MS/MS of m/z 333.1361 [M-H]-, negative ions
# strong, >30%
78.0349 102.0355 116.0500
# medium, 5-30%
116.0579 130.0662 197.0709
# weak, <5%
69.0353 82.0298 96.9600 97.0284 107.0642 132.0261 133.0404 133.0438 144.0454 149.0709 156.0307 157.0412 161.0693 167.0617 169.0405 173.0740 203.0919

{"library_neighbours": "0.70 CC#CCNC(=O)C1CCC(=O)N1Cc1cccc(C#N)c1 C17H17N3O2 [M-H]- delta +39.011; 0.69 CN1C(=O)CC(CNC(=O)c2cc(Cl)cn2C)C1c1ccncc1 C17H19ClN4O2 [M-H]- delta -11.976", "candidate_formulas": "C19H18N4O2 (+1.2 ppm), C11H23ClN8S (-6.3 ppm), C12H23N4O5P (+8.3 ppm), C14H16F2N8 (-9.6 ppm); 58 CHNOPSFCl formulas within 10 ppm", "formula": "C19H18N4O2", "fragments": "197.0709 C12H9N2O-, 130.0662 C9H8N-, 116.0500 C8H6N-, 102.0355 C7H4N-, 78.0349 C5H4N-", "smiles": "N#Cc1cccc(CN2C(=O)CCC2C(=O)NCc2ccncc2)c1", "instrument": "Bruker timsTOF Pro 2", "collision_energy": "60 eV", "ccs": "183.2"}
